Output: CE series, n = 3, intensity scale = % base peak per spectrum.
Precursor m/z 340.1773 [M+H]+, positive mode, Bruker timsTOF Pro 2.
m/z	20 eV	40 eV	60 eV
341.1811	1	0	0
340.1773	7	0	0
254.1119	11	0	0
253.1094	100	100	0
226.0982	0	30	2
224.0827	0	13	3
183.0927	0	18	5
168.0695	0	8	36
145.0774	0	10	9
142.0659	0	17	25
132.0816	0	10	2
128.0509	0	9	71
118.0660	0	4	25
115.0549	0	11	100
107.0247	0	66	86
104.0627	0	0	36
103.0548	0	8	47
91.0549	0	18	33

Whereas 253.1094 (C14H13N4O+) is the most intense fragment under gentle conditions, 115.0549 (C9H7+) prevails under harsh ones.
- Elemental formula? C18H21N5O2
- Give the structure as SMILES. Cc1noc2ncnc(NCC(c3ccccc3)N3CCOCC3)c12
